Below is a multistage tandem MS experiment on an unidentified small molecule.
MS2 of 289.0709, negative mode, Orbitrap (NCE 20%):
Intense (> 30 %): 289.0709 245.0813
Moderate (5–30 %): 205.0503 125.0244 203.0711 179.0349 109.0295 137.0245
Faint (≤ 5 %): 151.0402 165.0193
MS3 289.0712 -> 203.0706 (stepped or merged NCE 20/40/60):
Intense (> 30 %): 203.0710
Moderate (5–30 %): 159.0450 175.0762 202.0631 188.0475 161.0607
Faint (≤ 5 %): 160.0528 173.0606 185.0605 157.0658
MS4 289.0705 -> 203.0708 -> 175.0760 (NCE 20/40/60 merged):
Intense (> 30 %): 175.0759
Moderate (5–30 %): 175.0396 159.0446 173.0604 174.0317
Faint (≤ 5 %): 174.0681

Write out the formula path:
C15H13O6- -(C3H2O3)-> C12H11O3- -(CO)-> C11H11O2-
- Note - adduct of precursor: [M-H]-
- Which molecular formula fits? C15H14O6
- Compound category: Flavonoids / Flavans
- Biosynthetic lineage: Shikimates and Phenylpropanoids / Flavonoids
- Structure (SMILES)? Oc1ccc(C2Oc3cc(O)cc(O)c3CC2O)cc1O
